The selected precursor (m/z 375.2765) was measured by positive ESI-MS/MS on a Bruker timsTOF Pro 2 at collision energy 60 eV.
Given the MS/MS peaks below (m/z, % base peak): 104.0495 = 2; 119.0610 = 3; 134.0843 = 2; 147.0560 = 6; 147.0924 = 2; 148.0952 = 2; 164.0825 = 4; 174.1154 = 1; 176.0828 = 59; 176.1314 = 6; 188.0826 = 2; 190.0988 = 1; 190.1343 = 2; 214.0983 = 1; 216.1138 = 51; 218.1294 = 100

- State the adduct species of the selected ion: [M+H]+
- From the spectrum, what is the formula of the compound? C21H34N4O2
- Connectivity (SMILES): CCCC1(COC)CCCN1C(=O)NCc1cc(C)nc(N2CCCC2)c1
